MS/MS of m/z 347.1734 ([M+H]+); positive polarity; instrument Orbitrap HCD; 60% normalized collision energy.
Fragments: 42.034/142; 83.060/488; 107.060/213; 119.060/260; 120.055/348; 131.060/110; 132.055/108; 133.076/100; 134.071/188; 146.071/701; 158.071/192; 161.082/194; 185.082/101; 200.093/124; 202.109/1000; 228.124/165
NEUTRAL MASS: 346.1654
PRECURSOR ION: C18H19N8+
FRAGMENTS: 202.109 C10H12N5+, 161.082 C8H9N4+, 158.071 C9H8N3+, 146.071 C8H8N3+, 120.055 C6H6N3+, 119.060 C7H7N2+, 107.060 C6H7N2+, 83.060 C4H7N2+
FORMULA: C18H18N8
RDBE: 14
GROUPS: aniline nitrogen, nitrile, pyridine, piperazine, pyrazole
SMILES: Cc1ccn(-c2ccc(N3CCN(c4cccnc4C#N)CC3)nn2)n1
